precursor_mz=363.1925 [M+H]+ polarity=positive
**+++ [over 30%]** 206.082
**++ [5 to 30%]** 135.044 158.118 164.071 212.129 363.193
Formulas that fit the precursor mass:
C20H22N6O (-0.8 ppm), C17H31FN2OS2 (-2.7 ppm), C19H26N2O5 (+2.9 ppm); 52 CHNOPSFCl formulas within 10 ppm
Neutral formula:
C19H26N2O5
Identify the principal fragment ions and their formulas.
206.082 C11H12NO3+; 158.118 C8H16NO2+; 135.044 C8H7O2+
Anyone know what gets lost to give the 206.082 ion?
C8H15NO2
Annotation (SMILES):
CCOC(=O)C1CCN(C(=O)CCNC(=O)c2ccccc2OC)CC1
Instrument:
Bruker timsTOF Pro 2
CE:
20 eV
CCS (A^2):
192.4
